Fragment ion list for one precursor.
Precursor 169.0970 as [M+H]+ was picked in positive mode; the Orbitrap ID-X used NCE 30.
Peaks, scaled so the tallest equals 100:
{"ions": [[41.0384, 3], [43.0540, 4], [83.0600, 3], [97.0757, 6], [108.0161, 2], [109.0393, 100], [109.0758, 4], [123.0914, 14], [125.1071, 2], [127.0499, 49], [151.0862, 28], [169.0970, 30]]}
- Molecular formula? C8H12N2O2
- Predicted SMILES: Cc1cc(C(=O)O)nn1C(C)C
